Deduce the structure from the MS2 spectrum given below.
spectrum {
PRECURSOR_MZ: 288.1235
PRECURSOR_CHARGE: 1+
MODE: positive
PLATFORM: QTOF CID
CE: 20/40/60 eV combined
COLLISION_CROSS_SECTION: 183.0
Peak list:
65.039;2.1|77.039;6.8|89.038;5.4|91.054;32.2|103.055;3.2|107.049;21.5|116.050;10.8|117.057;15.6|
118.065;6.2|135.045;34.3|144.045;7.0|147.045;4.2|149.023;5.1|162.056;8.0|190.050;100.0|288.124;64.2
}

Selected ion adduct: [M+H]+. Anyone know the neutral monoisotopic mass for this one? 287.1158. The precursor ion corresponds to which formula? C16H18NO4+. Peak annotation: 190.050 C10H8NO3+, 162.056 C9H8NO2+, 144.045 C9H6NO+, 135.045 C8H7O2+, 117.057 C8H7N+, 116.050 C8H6N+, 107.049 C7H7O+, 91.054 C7H7+. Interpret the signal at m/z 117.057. C8H7N+. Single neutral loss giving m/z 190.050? C6H10O. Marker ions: 77.039 = phenyl. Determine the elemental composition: C16H17NO4. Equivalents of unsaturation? 9. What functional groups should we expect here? ester, methoxy, benzene ring. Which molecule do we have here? 2-methoxycyclopentyl 4-(1,3-oxazol-5-yl)benzoate. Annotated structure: COC1CCCC1OC(=O)c1ccc(-c2cnco2)cc1.
